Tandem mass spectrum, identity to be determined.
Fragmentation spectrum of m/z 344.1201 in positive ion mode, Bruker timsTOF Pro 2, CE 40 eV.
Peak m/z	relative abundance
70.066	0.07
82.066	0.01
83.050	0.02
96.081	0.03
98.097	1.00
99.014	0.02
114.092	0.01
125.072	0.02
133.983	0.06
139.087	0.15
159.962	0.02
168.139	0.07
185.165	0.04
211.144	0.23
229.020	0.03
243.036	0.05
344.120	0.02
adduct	[M+H]+
precursor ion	C15H23ClN3O2S+
fragments	243.036 C10H12ClN2OS+, 211.144 C11H19N2O2+, 185.165 C10H21N2O+, 168.139 C10H18NO+, 139.087 C7H11N2O+, 133.983 C4H5ClNS+, 98.097 C6H12N+, 70.066 C4H8N+
formula	C15H22ClN3O2S
rdbe	6
groups	tertiary amine; urea; piperidine; thiophene; aryl chloride
smiles	C1OCCC1CN1CCC(NC(=O)Nc2ccsc2Cl)CC1
